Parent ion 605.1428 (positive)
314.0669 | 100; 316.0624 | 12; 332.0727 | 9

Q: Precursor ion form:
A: [2M+Na]+
Q: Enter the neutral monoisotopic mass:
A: 291.0775
Q: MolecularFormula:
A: C14H14ClN3O2
Q: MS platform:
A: Bruker timsTOF Pro 2
Q: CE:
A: 40 eV
Q: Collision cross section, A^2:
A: 254.0
